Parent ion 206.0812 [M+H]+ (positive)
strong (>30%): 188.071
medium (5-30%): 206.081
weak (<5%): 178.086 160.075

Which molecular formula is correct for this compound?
C11H11NO3
Q: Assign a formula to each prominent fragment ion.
188.071 C11H10NO2+; 178.086 C10H12NO2+
Q: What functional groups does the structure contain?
carboxylic acid; lactam; benzene ring
Structure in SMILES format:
c1cc(C(=O)O)cc(N2CCCC2=O)c1
MS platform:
Orbitrap ID-X
CE:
NCE 20
